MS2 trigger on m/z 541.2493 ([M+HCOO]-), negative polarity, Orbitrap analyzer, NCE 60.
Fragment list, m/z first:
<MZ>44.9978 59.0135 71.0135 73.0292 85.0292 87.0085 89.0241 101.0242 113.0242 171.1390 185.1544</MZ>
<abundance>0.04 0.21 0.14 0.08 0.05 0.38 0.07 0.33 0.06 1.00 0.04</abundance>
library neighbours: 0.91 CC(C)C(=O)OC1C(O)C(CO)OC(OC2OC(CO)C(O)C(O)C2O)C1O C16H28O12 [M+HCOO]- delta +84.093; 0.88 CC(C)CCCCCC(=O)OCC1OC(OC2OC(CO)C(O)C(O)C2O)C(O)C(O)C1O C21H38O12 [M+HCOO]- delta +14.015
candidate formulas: C22H40O12 (-1.8 ppm), C15H36F3N8O5P (+2.5 ppm), C23H44O7S2 (-3.5 ppm); 104 CHNOPSFCl formulas within 5 ppm
formula: C22H40O12
fragments: 171.1390 C10H19O2-; 101.0242 C4H5O3-; 87.0085 C3H3O3-
class: Saccharolipids
smiles: CC(C)CCCCCCC(=O)OCC1OC(OC2OC(CO)C(O)C(O)C2O)C(O)C(O)C1O
